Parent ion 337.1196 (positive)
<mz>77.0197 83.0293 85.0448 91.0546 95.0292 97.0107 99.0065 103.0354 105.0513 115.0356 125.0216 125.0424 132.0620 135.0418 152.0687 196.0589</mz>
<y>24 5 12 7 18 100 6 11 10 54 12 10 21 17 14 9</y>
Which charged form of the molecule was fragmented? [M+H]+. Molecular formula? C14H19F3N2O2S. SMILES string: C1CC(O)(C(F)(F)F)CCN1C(=O)NC(C)Cc1cccs1. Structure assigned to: 4-hydroxy-N-[1-(thiophen-2-yl)propan-2-yl]-4-(trifluoromethyl)piperidine-1-carboxamide. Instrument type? Bruker timsTOF Pro 2. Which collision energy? 60 eV. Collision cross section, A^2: 169.6.
